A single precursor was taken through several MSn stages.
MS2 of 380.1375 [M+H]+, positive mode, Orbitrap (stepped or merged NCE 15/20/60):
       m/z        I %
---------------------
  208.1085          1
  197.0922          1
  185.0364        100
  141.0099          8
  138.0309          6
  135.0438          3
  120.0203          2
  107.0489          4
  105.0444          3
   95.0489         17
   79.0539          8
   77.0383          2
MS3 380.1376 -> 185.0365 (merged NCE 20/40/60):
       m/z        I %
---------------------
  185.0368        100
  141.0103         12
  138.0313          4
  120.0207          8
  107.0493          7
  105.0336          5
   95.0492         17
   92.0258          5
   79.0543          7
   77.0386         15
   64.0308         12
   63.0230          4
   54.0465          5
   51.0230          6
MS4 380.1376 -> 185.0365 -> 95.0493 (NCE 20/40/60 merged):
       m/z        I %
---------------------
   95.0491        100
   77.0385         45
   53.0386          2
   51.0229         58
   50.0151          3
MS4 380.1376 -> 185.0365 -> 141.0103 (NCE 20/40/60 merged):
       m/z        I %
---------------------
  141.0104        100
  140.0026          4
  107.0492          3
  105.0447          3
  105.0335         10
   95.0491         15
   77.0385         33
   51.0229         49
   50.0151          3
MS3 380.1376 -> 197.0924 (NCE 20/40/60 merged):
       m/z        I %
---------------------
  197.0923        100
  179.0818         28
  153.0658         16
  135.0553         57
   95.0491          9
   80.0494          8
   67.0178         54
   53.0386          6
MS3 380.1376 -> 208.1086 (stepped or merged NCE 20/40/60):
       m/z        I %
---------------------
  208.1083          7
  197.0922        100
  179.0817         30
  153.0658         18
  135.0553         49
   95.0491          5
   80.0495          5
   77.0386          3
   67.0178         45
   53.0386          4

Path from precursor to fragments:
C18H23ClN3O4+ -(C9H13N3O2)-> C9H10ClO2+ -(C2H4O)-> C7H6ClO+
C18H23ClN3O4+ -(C8H9ClO2)-> C10H14N3O2+
Anyone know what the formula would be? C18H22ClN3O4. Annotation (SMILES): [nH]1nc(C(=O)NCc2cc(Cl)c(OC)c(OC)c2)c2c1C(C)OC(C)C2.
